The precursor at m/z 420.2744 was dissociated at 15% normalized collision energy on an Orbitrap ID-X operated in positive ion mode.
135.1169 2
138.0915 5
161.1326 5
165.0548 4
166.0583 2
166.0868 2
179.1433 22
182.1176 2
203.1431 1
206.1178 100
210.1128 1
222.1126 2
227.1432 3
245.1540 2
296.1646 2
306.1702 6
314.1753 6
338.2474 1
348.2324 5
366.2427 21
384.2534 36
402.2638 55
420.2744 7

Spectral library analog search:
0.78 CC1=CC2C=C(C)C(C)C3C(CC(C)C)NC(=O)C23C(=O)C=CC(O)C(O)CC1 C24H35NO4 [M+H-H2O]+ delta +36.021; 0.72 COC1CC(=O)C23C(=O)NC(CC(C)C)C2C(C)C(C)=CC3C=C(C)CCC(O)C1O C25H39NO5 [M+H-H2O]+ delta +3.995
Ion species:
[M+H]+
Top-ranked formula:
C24H37NO5
Fragment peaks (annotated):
402.2638 C24H36NO4+, 384.2534 C24H34NO3+, 366.2427 C24H32NO2+, 314.1753 C19H24NO3+, 306.1702 C17H24NO4+
Which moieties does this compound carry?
lactam, ketone, alcohol
Give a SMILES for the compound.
CC1=CC2C=C(C)C(C)C3C(CC(C)C)NC(=O)C23C(=O)CC(O)C(O)C(O)CC1
Most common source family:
Trichocomaceae
